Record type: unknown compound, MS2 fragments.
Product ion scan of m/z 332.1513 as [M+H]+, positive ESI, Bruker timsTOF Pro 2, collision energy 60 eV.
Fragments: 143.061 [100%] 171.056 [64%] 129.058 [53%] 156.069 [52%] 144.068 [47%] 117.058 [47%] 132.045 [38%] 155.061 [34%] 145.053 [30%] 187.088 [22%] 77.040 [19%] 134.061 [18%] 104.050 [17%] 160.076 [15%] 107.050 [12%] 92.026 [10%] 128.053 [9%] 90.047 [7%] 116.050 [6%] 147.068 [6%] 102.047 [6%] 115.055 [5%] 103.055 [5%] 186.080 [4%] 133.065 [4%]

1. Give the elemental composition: C19H17N5O
2. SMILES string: COc1ccc(-n2ccc(CNc3cnc4ccccc4n3)n2)cc1
